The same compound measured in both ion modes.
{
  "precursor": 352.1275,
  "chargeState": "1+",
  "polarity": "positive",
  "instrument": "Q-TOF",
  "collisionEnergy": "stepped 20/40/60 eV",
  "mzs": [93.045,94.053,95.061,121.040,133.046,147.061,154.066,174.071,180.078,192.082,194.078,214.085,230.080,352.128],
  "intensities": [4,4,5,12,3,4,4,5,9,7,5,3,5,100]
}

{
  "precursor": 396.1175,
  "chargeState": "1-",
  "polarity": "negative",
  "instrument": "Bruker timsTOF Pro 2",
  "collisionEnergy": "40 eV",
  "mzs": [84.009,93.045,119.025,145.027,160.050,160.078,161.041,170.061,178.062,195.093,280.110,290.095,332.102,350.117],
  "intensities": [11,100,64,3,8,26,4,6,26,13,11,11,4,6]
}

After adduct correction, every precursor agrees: 351.1202 from 352.1275 as [M+H]+, 351.1193 from 396.1175 as [M+HCOO]-.
FORMULA: C17H16F3N3O2
FRAGMENTS: from the [M+H]+ precursor, 230.080 C11H11F3NO+; 192.082 C11H11FNO+; 180.078 C8H10N3O2+; 121.040 C6H5N2O+; 95.061 C5H7N2+
SMILES: O=C(Cc1cncnc1)N1CC(O)CC1c1ccccc1C(F)(F)F
